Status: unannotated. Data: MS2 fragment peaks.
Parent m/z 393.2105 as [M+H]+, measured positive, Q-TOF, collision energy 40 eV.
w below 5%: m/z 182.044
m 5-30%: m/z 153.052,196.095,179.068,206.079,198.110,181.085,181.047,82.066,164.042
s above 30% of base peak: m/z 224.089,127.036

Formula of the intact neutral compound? C20H26F2N4O2. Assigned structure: CC(NC(=O)N1CCCC(c2ccc(F)c(F)c2)C1)c1nc(C(C)(C)C)no1. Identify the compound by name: N-[1-(3-tert-butyl-1,2,4-oxadiazol-5-yl)ethyl]-3-(3,4-difluorophenyl)piperidine-1-carboxamide.
